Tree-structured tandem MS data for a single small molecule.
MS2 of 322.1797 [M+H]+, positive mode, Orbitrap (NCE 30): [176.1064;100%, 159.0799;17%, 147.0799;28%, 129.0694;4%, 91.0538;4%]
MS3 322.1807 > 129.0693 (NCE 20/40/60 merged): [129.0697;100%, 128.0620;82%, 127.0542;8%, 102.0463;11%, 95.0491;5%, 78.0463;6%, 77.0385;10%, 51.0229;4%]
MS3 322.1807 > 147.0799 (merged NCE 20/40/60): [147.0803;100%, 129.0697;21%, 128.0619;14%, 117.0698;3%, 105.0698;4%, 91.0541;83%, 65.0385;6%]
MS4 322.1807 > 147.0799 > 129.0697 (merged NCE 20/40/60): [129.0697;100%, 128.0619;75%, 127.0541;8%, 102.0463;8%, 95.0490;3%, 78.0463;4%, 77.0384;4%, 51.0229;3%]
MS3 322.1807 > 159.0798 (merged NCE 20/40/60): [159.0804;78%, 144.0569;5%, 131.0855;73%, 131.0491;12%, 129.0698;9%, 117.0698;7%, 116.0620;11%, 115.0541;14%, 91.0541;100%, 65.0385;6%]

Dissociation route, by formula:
C21H24NO2+ -(C11H15NO2)-> C10H9+
C21H24NO2+ -(C11H13NO)-> C10H11O+ -(H2O)-> C10H9+
C21H24NO2+ -(C10H13NO)-> C11H11O+
Question: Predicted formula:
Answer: C21H23NO2
Question: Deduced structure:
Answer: O=C(CCCc1ccccc1)NCCCc1cc2ccccc2o1
